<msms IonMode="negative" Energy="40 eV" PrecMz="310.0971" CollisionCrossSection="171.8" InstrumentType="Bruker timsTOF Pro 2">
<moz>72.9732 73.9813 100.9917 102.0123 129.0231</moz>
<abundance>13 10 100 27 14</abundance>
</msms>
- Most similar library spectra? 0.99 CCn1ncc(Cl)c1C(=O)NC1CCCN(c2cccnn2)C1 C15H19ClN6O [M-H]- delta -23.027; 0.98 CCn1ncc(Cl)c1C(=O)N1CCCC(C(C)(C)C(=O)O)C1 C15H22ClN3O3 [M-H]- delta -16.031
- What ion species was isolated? [M-H]-
- Neutral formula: C14H18ClN3O3
- Translate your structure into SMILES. CCn1ncc(Cl)c1C(=O)N1CC(C(=O)O)C(C2CC2)C1
- Compound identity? rac-(3R,4R)-1-(4-chloro-1-ethyl-1H-pyrazole-5-carbonyl)-4-cyclopropylpyrrolidine-3-carboxylic acid
